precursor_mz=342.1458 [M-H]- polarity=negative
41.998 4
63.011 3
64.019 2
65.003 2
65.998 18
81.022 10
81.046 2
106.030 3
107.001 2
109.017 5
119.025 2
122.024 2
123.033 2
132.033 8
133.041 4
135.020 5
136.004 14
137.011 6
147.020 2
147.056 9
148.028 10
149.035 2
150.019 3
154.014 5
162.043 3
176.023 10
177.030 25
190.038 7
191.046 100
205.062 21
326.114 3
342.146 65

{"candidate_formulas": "C18H21N3O4 (-0.4 ppm), C11H18FN9O3 (+4.1 ppm), C18H24ClF2NO (+4.7 ppm); 26 CHNOPSFCl formulas within 5 ppm", "formula": "C18H21N3O4", "smiles": "COc1cccc(N2CCN(C(=O)c3c[nH]c(=O)cc3OC)CC2)c1", "instrument": "Orbitrap ID-X, MSn scans merged into one pseudo-MS2", "collision_energy": "merged NCE 20/40/45/60"}
